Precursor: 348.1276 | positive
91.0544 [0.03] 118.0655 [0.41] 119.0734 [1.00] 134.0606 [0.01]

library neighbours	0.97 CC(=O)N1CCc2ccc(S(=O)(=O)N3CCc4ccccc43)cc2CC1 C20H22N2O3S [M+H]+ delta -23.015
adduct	[M+H]+
candidate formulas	C10H21Cl2F2N7 (-0.1 ppm), C18H21NO4S (+3.4 ppm), C16H24ClFNO2P (-4.0 ppm), C14H25Cl2F2NO2 (-7.8 ppm); 70 CHNOPSFCl formulas within 10 ppm
formula	C18H21NO4S
fragments	119.0734 C8H9N+, 118.0655 C8H8N+
smiles	CCOc1ccc(OCC)c(S(=O)(=O)N2CCc3ccccc32)c1
instrument	Bruker timsTOF Pro 2
collision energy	40 eV
ccs	176.1
